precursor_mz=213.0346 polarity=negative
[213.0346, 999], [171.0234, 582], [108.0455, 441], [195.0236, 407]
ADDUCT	[M-H]-
FORMULA	C8H10N2O3S
SMILES	O=S(=O)(NC(C)=O)c1ccc(N)cc1
NAME	sulfacetamide
INSTRUMENT	Orbitrap ID-X
COLLISION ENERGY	30% (normalized)
